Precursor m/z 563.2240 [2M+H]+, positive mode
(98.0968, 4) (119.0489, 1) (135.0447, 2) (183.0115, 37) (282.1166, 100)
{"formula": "C14H19NO3S", "fragments": "282.1166 C14H20NO3S+, 183.0115 C8H7O3S+, 98.0968 C6H12N+", "smiles": "CC1CCCN(S(=O)(=O)c2ccc3c(c2)CCO3)C1", "instrument": "Bruker timsTOF Pro 2", "collision_energy": "40 eV", "ccs": "227.8"}
